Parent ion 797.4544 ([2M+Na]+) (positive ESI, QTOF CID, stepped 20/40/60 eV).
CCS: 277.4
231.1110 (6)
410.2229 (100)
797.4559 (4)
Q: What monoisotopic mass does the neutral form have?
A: 387.2322
Q: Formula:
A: C22H30FN3O2
